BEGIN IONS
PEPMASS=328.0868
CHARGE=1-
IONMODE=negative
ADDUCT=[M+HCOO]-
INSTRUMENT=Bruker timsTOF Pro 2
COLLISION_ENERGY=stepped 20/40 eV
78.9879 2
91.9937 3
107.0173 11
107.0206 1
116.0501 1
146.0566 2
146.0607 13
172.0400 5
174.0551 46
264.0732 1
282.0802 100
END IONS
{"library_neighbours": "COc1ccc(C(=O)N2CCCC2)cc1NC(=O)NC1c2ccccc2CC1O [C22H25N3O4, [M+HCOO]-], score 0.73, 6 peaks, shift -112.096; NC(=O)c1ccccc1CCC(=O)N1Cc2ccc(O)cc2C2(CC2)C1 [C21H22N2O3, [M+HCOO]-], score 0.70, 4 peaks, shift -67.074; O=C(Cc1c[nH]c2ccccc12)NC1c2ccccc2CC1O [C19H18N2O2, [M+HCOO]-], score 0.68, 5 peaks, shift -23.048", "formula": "C13H17NO4S", "groups": "amide, sulfone, alcohol, benzene ring", "smiles": "CC(C(=O)NC1c2ccccc2CC1O)S(C)(=O)=O"}
